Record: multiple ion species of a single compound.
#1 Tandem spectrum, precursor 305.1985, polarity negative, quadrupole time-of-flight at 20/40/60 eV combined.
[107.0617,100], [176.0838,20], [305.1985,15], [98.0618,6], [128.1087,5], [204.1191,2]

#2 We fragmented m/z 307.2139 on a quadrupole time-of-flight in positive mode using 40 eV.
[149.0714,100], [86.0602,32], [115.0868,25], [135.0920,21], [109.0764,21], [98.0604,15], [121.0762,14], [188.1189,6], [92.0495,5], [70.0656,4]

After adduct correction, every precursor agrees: 306.2058 from 305.1985 as [M-H]-, 306.2066 from 307.2139 as [M+H]+.
Formula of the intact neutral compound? C16H26N4O2. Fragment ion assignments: from the [M+H]+ precursor, 149.0714 C8H9N2O+, 135.0920 C8H11N2+, 115.0868 C5H11N2O+, 109.0764 C6H9N2+, 86.0602 C4H8NO+. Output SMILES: Cc1cccc(NC(=O)CN(C)C(C)C(=O)NC(C)(C)C)n1.
